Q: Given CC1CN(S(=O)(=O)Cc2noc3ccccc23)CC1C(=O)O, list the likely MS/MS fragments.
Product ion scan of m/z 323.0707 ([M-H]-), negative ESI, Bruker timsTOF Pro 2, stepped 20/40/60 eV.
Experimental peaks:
{93.034, 7%}
{95.061, 9%}
{102.034, 7%}
{118.029, 88%}
{119.050, 5%}
{128.071, 100%}
{130.029, 66%}
{148.040, 6%}
{215.119, 58%}
{259.109, 9%}
{279.081, 30%}
{323.071, 44%}
CCS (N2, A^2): 169.3
